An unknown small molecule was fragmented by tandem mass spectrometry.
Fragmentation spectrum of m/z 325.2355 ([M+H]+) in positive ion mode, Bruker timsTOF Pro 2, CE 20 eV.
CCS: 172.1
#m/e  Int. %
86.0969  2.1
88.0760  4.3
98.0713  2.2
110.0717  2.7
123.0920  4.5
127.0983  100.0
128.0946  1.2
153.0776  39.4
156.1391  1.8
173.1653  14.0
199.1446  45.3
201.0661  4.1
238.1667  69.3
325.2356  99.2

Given [M+H]+, one obtains M = 325.2355 - 1.0073 = 324.2282 Da.
10 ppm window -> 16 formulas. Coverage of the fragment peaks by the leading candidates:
C15H28N6O2 +2.6 ppm, 99%
C10H29ClN10 +5.3 ppm, 44%
C14H32N2O6 +6.7 ppm, 44%
Unlike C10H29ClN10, C15H28N6O2 can explain m/z 199.1446, namely as C10H19N2O2+.
The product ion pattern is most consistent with C15H28N6O2 (mass error +2.6 ppm, RDBE 5).
Diagnostic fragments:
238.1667 C11H20N5O+, loss of morpholine (C4H9NO)
199.1446 C10H19N2O2+, loss of C5H10N4
173.1653 C9H21N2O+, loss of C6H8N4O
153.0776 C6H9N4O+, loss of C9H20N2O
127.0983 C5H11N4+, loss of C10H18N2O2
Note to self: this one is CCn1cnnc1CNC(=O)NCC(C)(CC)N1CCOCC1, C15H28N6O2.
